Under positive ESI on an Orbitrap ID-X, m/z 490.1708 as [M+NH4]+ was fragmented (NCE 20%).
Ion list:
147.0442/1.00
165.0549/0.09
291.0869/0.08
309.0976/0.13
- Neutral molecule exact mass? 472.1369
- Formula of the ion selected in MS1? C24H28NO10+
- What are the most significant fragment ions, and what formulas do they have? 309.0976 C15H17O7+; 165.0549 C9H9O3+; 147.0442 C9H7O2+
- What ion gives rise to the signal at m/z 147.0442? C9H7O2+
- From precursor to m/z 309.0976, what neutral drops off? C9H11NO3
- Any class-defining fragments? 147.0442 = coumaroyl acylium
- Empirical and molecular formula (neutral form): C24H24O10
- Equivalents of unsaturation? 13
- Class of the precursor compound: Fatty acyl glycosides
- Which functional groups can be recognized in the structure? carboxylic acid, ester, phenol, alcohol, glycoside, benzene ring
- Tentative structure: O=C(C=Cc1ccc(O)cc1)OCC1OC(OC(=Cc2ccccc2)C(=O)O)C(O)C(O)C1O
